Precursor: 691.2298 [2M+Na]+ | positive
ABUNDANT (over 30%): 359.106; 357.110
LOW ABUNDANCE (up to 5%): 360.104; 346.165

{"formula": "C16H19ClN4O2", "instrument": "Bruker timsTOF Pro 2", "collision_energy": "40 eV", "ccs": "248.6"}
